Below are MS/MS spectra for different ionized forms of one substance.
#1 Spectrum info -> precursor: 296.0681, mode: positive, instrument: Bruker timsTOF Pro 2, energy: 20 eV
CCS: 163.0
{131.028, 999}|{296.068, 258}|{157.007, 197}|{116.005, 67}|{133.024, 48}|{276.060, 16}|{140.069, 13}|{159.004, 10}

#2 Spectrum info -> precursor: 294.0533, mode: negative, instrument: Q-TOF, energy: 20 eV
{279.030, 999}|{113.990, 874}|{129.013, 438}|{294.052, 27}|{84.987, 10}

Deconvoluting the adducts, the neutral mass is 295.0608 from 296.0681 as [M+H]+, 295.0606 from 294.0533 as [M-H]-.
FORMULA: C10H12F3N3O2S
FRAGMENTS: from the [M-H]- precursor, 279.030 C9H8F3N3O2S-, 113.990 C3H2N2OS-
NAME: rac-1-(5-methoxy-1,3-thiazol-2-yl)-3-{[(1R,2R)-2-(trifluoromethyl)cyclopropyl]methyl}urea
SMILES: n1cc(OC)sc1NC(=O)NCC1CC1C(F)(F)F
